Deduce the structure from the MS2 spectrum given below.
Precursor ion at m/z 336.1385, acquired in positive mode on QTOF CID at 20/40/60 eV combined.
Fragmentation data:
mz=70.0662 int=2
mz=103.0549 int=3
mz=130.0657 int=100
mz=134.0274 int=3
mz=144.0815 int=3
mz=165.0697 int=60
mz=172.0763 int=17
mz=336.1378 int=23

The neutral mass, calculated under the [M+H]+ assumption, is 336.1385 - 1.0073 = 335.1312 Da.
Mass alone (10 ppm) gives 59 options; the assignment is C16H21N3O3S, error +2.6 ppm, RDBE 8.
Identify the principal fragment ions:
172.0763 C11H10NO+, loss of C5H12N2O2S
144.0815 C10H10N+, loss of C6H12N2O3S
130.0657 C9H8N+, loss of C7H14N2O3S
Product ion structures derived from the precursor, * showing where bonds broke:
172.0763 *C(=O)CCc1ccc2[nH]ccc2c1
144.0815 *CCc1ccc2[nH]ccc2c1
130.0657 *Cc1ccc2[nH]ccc2c1
The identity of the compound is CNS(=O)(=O)C1CCN(C(=O)CCc2ccc3[nH]ccc3c2)C1, formula C16H21N3O3S.
